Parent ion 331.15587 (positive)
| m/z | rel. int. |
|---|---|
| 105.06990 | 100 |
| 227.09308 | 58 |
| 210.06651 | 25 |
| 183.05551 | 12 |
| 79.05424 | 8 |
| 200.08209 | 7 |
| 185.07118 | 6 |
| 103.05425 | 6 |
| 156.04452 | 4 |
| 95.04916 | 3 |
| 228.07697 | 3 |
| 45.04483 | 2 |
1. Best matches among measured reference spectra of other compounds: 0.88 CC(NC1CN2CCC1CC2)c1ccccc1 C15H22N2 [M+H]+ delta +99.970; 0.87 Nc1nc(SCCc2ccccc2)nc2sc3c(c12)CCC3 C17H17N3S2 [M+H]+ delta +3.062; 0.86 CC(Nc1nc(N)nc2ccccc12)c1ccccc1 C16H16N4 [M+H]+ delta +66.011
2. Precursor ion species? [M+H]+
3. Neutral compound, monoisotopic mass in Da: 330.1481
4. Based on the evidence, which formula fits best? C20H18N4O
5. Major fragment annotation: 227.09308 C12H11N4O+, 210.06651 C12H8N3O+, 105.06990 C8H9+, 103.05425 C8H7+, 79.05424 C6H7+
6. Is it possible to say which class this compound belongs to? Pyrroles / Substituted pyrroles
7. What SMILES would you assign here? CC(Nc1ncnc2[nH]c(-c3ccc(O)cc3)cc12)c1ccccc1
8. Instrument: Orbitrap ID-X
9. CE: 60% (normalized)
